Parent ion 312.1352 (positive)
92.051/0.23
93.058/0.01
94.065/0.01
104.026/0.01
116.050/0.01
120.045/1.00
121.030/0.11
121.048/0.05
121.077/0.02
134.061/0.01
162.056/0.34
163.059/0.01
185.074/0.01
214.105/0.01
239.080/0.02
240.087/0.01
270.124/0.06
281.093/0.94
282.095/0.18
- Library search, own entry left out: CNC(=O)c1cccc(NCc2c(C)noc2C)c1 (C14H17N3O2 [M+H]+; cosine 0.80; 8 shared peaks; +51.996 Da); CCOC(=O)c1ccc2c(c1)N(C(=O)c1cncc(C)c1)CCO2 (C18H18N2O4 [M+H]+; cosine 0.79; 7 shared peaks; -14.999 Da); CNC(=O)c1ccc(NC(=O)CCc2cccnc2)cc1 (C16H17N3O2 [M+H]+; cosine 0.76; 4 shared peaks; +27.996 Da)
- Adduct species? [M+H]+
- Formula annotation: C17H17N3O3
- Any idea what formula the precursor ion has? C17H18N3O3+
- What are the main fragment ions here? 281.093 C16H13N2O3+; 270.124 C15H16N3O2+; 162.056 C9H8NO2+; 120.045 C7H6NO+; 92.051 C6H6N+
- Annotated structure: CNC(=O)c1ccc(NC(=O)c2ccc(NC(C)=O)cc2)cc1
- Instrument: Bruker timsTOF Pro 2
- Collision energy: stepped 20/40/60 eV
- Collision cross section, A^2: 251.0
